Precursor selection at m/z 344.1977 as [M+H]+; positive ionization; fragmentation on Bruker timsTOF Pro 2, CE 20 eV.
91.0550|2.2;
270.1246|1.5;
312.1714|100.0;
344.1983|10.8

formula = C19H25N3O3
diagnostic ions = 91.0550 = benzyl/tropylium
smiles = COC(=O)c1cnoc1CN1CCC(C)N(Cc2ccccc2)CC1
name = methyl 5-[(4-benzyl-5-methyl-1,4-diazepan-1-yl)methyl]-1,2-oxazole-4-carboxylate
